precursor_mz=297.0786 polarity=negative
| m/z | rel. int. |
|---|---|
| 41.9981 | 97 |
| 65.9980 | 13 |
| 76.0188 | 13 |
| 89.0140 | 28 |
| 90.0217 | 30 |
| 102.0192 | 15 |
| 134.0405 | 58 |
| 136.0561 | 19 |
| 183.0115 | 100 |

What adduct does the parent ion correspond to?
[M-H]-
Possible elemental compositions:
C12H15ClF4N2 (-0.4 ppm), C11H16F2O7 (-1.8 ppm), C8H19N4O4PS (-2.0 ppm), C15H11FN4O2 (-2.4 ppm); 25 CHNOPSFCl formulas within 5 ppm
Molecular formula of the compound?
C15H11FN4O2
Label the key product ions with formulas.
136.0561 C8H7FN-, 134.0405 C8H5FN-, 41.9981 CNO-
Can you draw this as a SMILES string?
O=C(c1ccc2n[nH]c(=O)n2c1)N1CCc2cc(F)ccc21
Which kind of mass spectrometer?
Orbitrap ID-X
CE:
NCE 60
